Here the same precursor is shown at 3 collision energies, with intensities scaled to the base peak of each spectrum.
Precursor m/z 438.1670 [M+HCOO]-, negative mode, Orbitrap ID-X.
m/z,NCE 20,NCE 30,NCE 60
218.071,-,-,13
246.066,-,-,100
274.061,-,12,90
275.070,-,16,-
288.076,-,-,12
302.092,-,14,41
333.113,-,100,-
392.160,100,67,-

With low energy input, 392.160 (C22H22N3O4-) is the prominent product ion; with high energy input, 246.066 (C15H8N3O-) is.
Fragments	392.160 C22H22N3O4-; 302.092 C18H12N3O2-; 274.061 C16H8N3O2-; 246.066 C15H8N3O-
Formula	C22H23N3O4
Class	Benzodiazines
Smiles	C#Cc1cccc(Nc2ncnc3cc(OCCOC)c(OCCOC)cc23)c1
Name	Erlotinib
